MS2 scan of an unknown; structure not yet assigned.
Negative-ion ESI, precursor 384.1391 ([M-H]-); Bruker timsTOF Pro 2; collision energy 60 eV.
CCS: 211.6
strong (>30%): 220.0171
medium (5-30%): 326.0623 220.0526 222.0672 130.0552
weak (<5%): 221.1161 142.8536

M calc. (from [M-H]-): 384.1391 + 1.0073 = 385.1464 Da
Taking C20H23N3O3S from the 102 candidates at 10 ppm (+0.9 ppm error, RDBE 11).
Which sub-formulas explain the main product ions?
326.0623 C16H12N3O3S-, loss of C4H10
220.0171 C9H6N3O2S-, loss of C11H16O
130.0552 C8H6N2-, loss of C12H16NO3S
Spectrum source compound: c1(OCC(C)C)ccc(CNc2ncnc3ccc(S(C)(=O)=O)cc23)cc1, C20H23N3O3S.
